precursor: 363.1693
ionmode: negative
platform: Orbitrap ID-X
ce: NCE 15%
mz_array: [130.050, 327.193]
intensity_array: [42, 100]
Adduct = [M+Cl]-
Neutral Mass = 328.1998
Formula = C16H28N2O5
Precursor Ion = C16H28ClN2O5-
Neutral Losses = ClH (hydrogen chloride) to 327.193
Smiles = C1(C)(C)C(NC(=O)N2CCOC(C(=O)O)C2)CC1OCCCC
